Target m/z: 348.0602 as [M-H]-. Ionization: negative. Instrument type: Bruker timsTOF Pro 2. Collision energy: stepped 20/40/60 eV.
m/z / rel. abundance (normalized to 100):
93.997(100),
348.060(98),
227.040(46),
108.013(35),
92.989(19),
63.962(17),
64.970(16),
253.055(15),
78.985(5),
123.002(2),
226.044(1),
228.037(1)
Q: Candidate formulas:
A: C9H10F3N9OS (-1.8 ppm), C14H15N5O2S2 (+2.2 ppm), C16H13F2N3O2S (-6.2 ppm), C22H8FN3O (+6.7 ppm), C17H17FNO2PS (-7.7 ppm); 107 CHNOPSFCl formulas within 10 ppm
Q: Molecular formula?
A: C14H15N5O2S2
Q: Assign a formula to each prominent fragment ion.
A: 253.055 C13H9N4S-; 227.040 C11H7N4S-; 108.013 C2H6NO2S-; 93.997 CH4NO2S-; 92.989 CH3NO2S-; 78.985 CH3O2S-; 64.970 HO2S-; 63.962 O2S-
Q: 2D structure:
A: CNS(=O)(=O)CCNc1nc(-c2ccccn2)nc2sccc12
